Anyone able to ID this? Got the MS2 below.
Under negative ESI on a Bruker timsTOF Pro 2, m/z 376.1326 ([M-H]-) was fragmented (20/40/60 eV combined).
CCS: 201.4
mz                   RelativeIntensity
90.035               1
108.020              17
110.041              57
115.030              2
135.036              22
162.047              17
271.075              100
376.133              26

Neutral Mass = 377.1400
Precursor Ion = C19H15FN7O-
Fragments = 271.075 C12H8FN6O-, 162.047 C8H5FN3-, 108.020 C4H2N3O-
Formula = C19H16FN7O
Rdbe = 15
Groups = amide; benzene ring; pyridine; pyrazole; aryl fluoride
Smiles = O=C(Nc1ccn(CCc2ccncc2)n1)c1cnn(-c2ccc(F)cc2)n1
Name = 2-(4-fluorophenyl)-N-{1-[2-(pyridin-4-yl)ethyl]-1H-pyrazol-3-yl}-2H-1,2,3-triazole-4-carboxamide
